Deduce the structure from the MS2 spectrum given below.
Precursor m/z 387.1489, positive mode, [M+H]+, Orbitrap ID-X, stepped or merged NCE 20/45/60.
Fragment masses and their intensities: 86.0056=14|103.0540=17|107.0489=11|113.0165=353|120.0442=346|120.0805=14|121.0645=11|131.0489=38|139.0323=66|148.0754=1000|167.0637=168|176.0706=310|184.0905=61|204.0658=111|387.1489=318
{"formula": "C19H22N4O3S", "smiles": "CC1Oc2ccccc2N(CC(=O)NC2CCN(c3nccs3)CC2)C1=O"}
